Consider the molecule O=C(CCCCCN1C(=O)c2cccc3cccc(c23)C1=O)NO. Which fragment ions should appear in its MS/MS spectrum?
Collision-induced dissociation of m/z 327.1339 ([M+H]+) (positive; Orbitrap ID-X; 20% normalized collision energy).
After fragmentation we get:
#mass,abundance
96.0808,0.24
198.0550,0.42
210.0555,0.04
228.0657,0.05
266.1176,0.18
276.1021,0.18
294.1125,1.00
